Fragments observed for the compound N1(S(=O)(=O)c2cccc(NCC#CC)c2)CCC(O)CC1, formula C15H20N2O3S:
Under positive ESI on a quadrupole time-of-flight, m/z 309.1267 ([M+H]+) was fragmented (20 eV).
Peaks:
{144.081, 100} = C10H10N+,{291.117, 77} = C15H19N2O2S+,{237.070, 59} = C11H13N2O2S+,{309.128, 35} = C15H21N2O3S+,{197.039, 34} = C8H9N2O2S+,{208.043, 33} = C10H10NO2S+,{251.086, 29} = C12H15N2O2S+,{84.081, 14} = C5H10N+
Collision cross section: 172.6
